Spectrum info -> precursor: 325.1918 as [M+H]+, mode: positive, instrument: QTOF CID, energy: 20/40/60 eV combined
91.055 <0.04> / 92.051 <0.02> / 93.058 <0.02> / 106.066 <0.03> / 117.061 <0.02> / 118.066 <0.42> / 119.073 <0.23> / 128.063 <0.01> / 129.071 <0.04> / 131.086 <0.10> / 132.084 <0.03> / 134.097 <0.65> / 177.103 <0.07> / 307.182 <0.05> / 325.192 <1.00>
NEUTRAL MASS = 324.1838
CANDIDATE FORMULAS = C20H24N2O2 (+2.3 ppm), C15H24F4N2O (+6.3 ppm), C13H21FN8O (+7.1 ppm), C15H22F2N6 (-8.9 ppm), C14H29ClN2O4 (+9.1 ppm); 27 CHNOPSFCl formulas within 10 ppm
FORMULA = C20H24N2O2
PRECURSOR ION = C20H25N2O2+
FRAGMENTS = 134.097 C9H12N+; 119.073 C8H9N+; 118.066 C8H8N+
DIAGNOSTIC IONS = 91.055 = benzyl/tropylium
NAME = 2-hydroxy-N-[4-(pyridin-4-yl)butan-2-yl]-1,2,3,4-tetrahydronaphthalene-2-carboxamide
SMILES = n1ccc(CCC(C)NC(=O)C2(O)CCc3ccccc3C2)cc1
